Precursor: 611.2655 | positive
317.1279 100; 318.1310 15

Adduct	[2M+Na]+
Formula	C15H19FN2O3
Precursor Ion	C30H38F2N4NaO6+
Instrument	Bruker timsTOF Pro 2
Collision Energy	20 eV
Ccs	236.2
